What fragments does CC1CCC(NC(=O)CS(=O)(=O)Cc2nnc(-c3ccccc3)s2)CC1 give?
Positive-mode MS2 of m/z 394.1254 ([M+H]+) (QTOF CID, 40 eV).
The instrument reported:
Abundant: m/z 121.011 175.033 176.040 217.044 281.006
Less abundant: m/z 103.055 104.050 189.049 191.028 298.032
Low abundance: m/z 97.102 193.044 238.995
CCS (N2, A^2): 195.5
